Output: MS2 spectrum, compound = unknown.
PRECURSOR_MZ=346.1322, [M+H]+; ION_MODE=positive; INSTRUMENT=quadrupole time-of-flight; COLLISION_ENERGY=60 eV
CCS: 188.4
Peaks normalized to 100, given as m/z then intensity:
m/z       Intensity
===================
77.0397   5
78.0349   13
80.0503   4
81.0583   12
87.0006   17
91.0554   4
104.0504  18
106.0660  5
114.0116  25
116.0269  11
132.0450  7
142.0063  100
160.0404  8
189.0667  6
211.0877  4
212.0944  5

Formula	C18H20ClN3O2
Smiles	Cc1c(NC(=O)c2cc(Cl)cn2C)cccc1C(=O)N1CCCC1
